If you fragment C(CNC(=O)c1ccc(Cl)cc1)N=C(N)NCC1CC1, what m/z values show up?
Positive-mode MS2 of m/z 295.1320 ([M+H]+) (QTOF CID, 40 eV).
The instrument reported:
111.0003|11.7, 114.1029|2.6, 138.9953|100.0, 182.0372|94.0
